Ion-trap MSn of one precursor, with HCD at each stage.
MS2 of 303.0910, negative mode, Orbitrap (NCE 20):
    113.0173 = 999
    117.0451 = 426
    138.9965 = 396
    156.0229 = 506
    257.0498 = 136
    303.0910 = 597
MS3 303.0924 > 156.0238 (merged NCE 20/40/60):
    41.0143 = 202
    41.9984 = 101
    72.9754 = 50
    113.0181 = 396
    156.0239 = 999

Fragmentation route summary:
C14H15N4O2S- -(C9H9NO)-> C5H6N3OS-
1. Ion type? [M-H]-
2. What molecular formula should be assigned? C14H16N4O2S
3. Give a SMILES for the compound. CCOc1ccccc1C=NNC(=O)c1sc(N)nc1C
